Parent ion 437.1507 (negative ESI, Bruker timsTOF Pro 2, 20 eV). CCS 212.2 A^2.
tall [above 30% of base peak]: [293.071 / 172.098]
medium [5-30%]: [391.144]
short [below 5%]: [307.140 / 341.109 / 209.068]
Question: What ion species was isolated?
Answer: [M+HCOO]-
Question: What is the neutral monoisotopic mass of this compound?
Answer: 392.1518
Question: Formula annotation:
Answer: C18H24N4O4S
Question: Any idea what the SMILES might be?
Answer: CC(C)(C)CC(=O)NCC(=O)N1CCOCC1c1nnc(-c2cccs2)o1
Question: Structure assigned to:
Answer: 3,3-dimethyl-N-(2-oxo-2-{3-[5-(thiophen-2-yl)-1,3,4-oxadiazol-2-yl]morpholin-4-yl}ethyl)butanamide
